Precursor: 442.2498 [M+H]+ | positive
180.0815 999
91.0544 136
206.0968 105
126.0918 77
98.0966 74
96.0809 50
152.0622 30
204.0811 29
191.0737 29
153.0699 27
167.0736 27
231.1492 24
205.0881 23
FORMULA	C28H31N3O2
SMILES	C(NC(=O)C1CCN(CC(O)Cn2c3ccccc3c3ccccc32)CC1)c1ccccc1
INSTRUMENT	Bruker timsTOF Pro 2
COLLISION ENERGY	60 eV
CCS	210.4
